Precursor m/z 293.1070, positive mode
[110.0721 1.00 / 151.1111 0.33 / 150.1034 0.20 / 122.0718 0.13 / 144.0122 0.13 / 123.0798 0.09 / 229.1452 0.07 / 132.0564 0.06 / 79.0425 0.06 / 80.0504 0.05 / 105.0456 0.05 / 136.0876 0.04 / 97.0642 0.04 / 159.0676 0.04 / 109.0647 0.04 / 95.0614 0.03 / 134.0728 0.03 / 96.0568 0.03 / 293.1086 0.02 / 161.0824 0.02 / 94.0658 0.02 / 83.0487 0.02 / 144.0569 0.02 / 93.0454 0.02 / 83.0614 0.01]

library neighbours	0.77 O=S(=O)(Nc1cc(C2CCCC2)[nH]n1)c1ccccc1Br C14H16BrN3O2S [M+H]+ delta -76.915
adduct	[M+H]+
candidate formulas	C13H16N4O2S (+1.1 ppm), C11H18FN2O4P (+3.1 ppm), C15H17ClN2O2 (+6.4 ppm), C9H16N4O7 (-7.4 ppm), C10H18Cl2N6 (+9.3 ppm); 40 CHNOPSFCl formulas within 10 ppm
formula	C13H16N4O2S
fragments	150.1034 C8H12N3+, 144.0122 C5H6NO2S+, 122.0718 C6H8N3+, 110.0721 C5H8N3+, 79.0425 C5H5N+
smiles	n1[nH]c(C2CCCC2)cc1NS(=O)(=O)c1cccnc1
instrument	Bruker timsTOF Pro 2
collision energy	40 eV
ccs	171.6
